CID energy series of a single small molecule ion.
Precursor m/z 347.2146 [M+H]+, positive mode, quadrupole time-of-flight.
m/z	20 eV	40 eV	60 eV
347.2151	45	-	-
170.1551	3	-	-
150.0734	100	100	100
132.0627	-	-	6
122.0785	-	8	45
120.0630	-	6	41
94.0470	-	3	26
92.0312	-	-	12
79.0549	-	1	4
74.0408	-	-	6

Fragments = 150.0734 C6H10F2NO+; 122.0785 C5H10F2N+; 120.0630 C5H8F2N+; 94.0470 C3H6F2N+; 92.0312 C3H4F2N+
Formula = C17H28F2N2O3
Smiles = CCOC1CC(NC(=O)C2COCCN2CC(F)F)C12CCCC2
